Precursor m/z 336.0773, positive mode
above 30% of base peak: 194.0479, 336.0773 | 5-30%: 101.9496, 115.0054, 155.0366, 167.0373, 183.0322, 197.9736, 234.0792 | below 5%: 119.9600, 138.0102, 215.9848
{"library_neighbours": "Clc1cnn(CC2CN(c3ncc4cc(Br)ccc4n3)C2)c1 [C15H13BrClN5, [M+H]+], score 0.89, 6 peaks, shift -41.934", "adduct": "[M+H]+", "candidate_formulas": "C15H15Cl2N5 (-1.3 ppm), C10H11F6N3O3 (-1.3 ppm), C20H14ClNO2 (-3.8 ppm), C11H15F2N5OS2 (+4.2 ppm); 47 CHNOPSFCl formulas within 5 ppm", "formula": "C15H15Cl2N5", "fragments": "234.0792 C12H13ClN3+; 194.0479 C9H9ClN3+; 155.0366 C7H8ClN2+", "smiles": "Cc1nc(N2CC(Cn3cc(Cl)cn3)C2)c(C#N)c(C)c1Cl", "instrument": "Orbitrap ID-X", "collision_energy": "NCE 20/45/60 merged"}
